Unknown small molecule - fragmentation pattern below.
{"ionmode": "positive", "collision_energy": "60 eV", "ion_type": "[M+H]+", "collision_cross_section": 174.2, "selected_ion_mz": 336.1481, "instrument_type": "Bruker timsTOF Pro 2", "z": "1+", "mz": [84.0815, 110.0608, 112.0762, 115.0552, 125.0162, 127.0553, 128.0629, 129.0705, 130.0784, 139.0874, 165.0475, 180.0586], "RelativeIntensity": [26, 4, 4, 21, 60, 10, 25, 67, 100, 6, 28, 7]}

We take [M+H]+, so the intact neutral weighs 336.1481 - 1.0073 = 335.1408 Da.
Taking C17H22ClN3O2 from the 49 candidates at 10 ppm (+2.3 ppm error, RDBE 8).
Fragment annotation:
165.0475 C10H10Cl+, loss of C7H13N3O2
130.0784 C10H10+, loss of C7H13ClN3O2
129.0705 C10H9+, loss of C7H14ClN3O2
125.0162 C7H6Cl+, loss of C10H17N3O2; chlorobenzyl
84.0815 C5H10N+, loss of C12H13ClN2O2; tetrahydropyridinium (piperidine type)
Fragment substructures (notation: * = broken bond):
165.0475 *CCCC(*)c1ccccc1Cl
125.0162 *C(*)c1ccccc1Cl
84.0815 *C1CCCN(*)C1
The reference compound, NC(=O)N1CCCC(C(=O)N2CCCC2c2ccccc2Cl)C1, has the formula C17H22ClN3O2.
The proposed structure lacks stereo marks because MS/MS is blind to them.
